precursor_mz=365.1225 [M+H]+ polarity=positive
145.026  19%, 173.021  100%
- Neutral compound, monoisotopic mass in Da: 364.1147
- Provide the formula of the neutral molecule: C17H15F3N4O2
- Annotate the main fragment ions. 173.021 C8H4F3O+, 145.026 C7H4F3+
- Connectivity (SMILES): O=C(c1cccc(C(F)(F)F)c1)N1CCN(C(=O)c2cnccn2)CC1
- Instrument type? Bruker timsTOF Pro 2
- Which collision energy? 40 eV
- CCS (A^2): 179.3
